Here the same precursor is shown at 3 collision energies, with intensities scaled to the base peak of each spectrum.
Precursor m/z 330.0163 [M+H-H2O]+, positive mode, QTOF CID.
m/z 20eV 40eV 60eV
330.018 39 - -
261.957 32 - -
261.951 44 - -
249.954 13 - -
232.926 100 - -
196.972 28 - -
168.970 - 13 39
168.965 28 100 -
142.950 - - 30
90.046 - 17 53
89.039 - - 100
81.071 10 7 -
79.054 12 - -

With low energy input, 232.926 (C7H6BrO2S+) is the prominent product ion; with high energy input, 89.039 (C7H5+) is.
FORMULA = C13H18BrNO3S
SMILES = Cc1ccc(Br)c(S(=O)(=O)NCC2CCCC2O)c1
